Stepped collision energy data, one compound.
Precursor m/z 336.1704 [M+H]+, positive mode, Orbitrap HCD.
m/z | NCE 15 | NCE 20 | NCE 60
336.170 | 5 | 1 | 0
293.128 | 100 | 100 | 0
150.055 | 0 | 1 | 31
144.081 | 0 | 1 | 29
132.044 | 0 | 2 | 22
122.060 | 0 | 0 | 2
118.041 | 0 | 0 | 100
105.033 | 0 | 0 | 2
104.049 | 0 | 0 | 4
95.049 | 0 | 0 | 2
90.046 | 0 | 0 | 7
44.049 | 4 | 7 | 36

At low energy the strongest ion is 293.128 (C18H17N2O2+), but at high energy 118.041 (C8H6O+) outgrows it.
fragments	293.128 C18H17N2O2+, 150.055 C8H8NO2+, 144.081 C10H10N+, 132.044 C8H6NO+, 118.041 C8H6O+, 44.049 C2H6N+
formula	C20H21N3O2
name	Tubastatin A
smiles	CN1CCc2c(c3ccccc3n2Cc2ccc(C(=O)NO)cc2)C1
